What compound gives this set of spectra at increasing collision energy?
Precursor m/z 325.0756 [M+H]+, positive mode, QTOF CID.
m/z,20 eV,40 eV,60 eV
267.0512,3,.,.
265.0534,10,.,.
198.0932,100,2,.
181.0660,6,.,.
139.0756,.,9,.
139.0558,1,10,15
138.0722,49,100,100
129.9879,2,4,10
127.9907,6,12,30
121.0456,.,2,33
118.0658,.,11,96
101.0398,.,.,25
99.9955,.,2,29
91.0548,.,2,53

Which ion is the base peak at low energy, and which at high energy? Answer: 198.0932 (C10H13FNO2+) and 138.0722 (C8H9FN+), respectively.
formula: C15H14ClFN2O3
smiles: COC(=O)C(Cc1ccc(F)cc1)NC(=O)c1cc(Cl)c[nH]1
